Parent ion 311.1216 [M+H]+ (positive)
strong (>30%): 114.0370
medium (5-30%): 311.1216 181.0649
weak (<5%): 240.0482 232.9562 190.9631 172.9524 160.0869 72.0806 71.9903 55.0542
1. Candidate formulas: C18H18N2OS (+1.1 ppm), C15H19FN2O2S (-2.6 ppm), C9H18F4N2O5 (-2.8 ppm), C15H16F6 (-4.2 ppm), C16H23O2PS (-4.2 ppm); 22 CHNOPSFCl formulas within 5 ppm
2. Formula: C18H18N2OS
3. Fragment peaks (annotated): 181.0649 C13H9O+; 114.0370 C5H8NS+
4. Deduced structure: O=C(NC(=S)N1CCCC1)c1ccc(-c2ccccc2)cc1
5. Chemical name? N-(pyrrolidin-1-ylcarbonothioyl)biphenyl-4-carboxamide
6. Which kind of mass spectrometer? Orbitrap ID-X
7. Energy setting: NCE 20%
